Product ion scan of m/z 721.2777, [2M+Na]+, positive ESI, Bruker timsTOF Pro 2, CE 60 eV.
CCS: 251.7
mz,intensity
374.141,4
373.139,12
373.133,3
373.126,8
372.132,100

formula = C20H19N3O3
precursor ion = C40H38N6NaO6+
